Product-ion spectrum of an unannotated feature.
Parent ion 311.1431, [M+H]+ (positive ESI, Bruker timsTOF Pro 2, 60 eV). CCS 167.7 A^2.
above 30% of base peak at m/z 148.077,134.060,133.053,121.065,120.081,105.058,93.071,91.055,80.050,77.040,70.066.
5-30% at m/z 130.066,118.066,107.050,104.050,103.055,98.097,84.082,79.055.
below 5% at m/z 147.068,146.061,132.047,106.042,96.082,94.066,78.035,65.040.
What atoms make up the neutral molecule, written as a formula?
C15H22N2O3S
Annotated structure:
Cc1ccc2c(c1)OCCN2S(=O)(=O)CCN1CCCC1
